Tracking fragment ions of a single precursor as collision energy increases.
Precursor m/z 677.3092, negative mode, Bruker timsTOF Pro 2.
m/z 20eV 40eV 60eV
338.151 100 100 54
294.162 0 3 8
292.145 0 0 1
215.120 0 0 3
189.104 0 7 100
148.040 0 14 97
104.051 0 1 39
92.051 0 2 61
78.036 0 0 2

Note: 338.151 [C19H20N3O3-] is the top peak at low CE, replaced by 189.104 [C11H13N2O-] once the energy is high.
State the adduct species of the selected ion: [2M-H]-
Which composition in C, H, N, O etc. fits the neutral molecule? C19H21N3O3
What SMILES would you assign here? O=C(NC(Cc1ccncc1)C(=O)O)c1cccc(N2CCCC2)c1
